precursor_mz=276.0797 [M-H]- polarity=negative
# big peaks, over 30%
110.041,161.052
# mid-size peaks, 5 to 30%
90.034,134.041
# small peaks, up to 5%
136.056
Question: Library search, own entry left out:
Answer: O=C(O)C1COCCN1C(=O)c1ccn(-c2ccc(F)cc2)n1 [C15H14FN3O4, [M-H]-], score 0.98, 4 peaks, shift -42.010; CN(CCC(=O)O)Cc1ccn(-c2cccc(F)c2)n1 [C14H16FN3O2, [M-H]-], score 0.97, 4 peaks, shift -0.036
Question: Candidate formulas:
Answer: C10H13F2N3O4 (-1.6 ppm), C13H12FN3O3 (+2.6 ppm), C11H9F2N7 (-6.4 ppm), C8H18F2NO5P (-7.5 ppm); 33 CHNOPSFCl formulas within 10 ppm
Question: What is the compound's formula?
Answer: C13H12FN3O3
Question: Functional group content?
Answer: carboxylic acid, amide, benzene ring, pyrazole, aryl fluoride
Question: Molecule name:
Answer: (2S)-2-{[1-(3-fluorophenyl)-1H-pyrazol-3-yl]formamido}propanoic acid
Question: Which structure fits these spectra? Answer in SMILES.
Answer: CC(NC(=O)c1ccn(-c2cccc(F)c2)n1)C(=O)O
Question: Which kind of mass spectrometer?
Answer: Bruker timsTOF Pro 2
Question: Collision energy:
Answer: 40 eV
Question: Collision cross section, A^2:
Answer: 226.9
